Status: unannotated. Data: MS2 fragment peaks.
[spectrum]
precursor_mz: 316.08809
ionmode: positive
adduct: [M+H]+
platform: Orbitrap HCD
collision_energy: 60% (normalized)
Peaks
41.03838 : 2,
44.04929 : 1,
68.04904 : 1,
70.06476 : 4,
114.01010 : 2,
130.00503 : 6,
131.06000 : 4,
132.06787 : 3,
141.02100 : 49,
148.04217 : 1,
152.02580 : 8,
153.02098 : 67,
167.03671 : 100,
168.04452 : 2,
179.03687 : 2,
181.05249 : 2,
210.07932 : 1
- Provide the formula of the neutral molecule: C13H18ClN3O2S
- Title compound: N-{[1-(5-chloropyridin-2-yl)azetidin-3-yl]methyl}-N-methylcyclopropanesulfonamide
- Proposed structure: CN(CC1CN(c2ccc(Cl)cn2)C1)S(=O)(=O)C1CC1
